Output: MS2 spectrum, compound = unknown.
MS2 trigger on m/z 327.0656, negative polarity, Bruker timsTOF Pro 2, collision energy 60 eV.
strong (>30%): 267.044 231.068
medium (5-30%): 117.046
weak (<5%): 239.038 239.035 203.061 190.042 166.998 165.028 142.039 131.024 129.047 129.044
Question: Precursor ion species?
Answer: [M-H]-
Question: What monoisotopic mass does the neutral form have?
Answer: 328.0727
Question: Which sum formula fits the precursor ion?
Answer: C16H12ClN4O2-
Question: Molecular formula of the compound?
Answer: C16H13ClN4O2
Question: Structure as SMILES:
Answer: CC(=O)Nc1cc(Cl)ccc1NC(=O)c1cccc2cn[nH]c12
Question: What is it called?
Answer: N-(4-chloro-2-acetamidophenyl)-1H-indazole-7-carboxamide
